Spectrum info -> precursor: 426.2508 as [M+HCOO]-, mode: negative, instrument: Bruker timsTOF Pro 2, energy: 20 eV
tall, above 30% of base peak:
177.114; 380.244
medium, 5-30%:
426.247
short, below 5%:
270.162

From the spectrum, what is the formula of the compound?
C22H31N5O
Fragment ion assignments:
380.244 C22H30N5O-; 177.114 C9H13N4-
rdbe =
10
Inferred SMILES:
CCCC(CCc1ccccc1)NC(=O)N1CCC(Nc2cccnn2)CC1
